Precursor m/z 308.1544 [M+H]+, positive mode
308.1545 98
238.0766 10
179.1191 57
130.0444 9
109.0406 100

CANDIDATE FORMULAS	C8H20F3N5O4 (+1.3 ppm), C14H21N5OS (+1.4 ppm), C9H16F3N9 (-3.1 ppm); 22 CHNOPSFCl formulas within 10 ppm
FORMULA	C14H21N5OS
SMILES	CCc1nnc(NC(=O)c2cc(C)n(C(CC)CC)n2)s1
INSTRUMENT	Bruker timsTOF Pro 2
COLLISION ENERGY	20/40/60 eV combined
CCS	177.3
